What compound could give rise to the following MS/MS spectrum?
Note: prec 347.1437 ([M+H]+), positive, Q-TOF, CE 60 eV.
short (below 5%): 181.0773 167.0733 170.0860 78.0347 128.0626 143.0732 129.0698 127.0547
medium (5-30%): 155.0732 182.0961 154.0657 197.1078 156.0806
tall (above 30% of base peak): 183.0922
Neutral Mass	346.1351
Precursor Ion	C18H23N2O3S+
Fragments	197.1078 C13H13N2+; 183.0922 C12H11N2+; 182.0961 C13H12N+; 156.0806 C11H10N+; 154.0657 C11H8N+
Formula	C18H22N2O3S
Rdbe	9
Groups	methoxy, sulfonamide, benzene ring, pyridine
Smiles	COCC1(S(=O)(=O)NC(C)c2ccc(-c3cccnc3)cc2)CC1
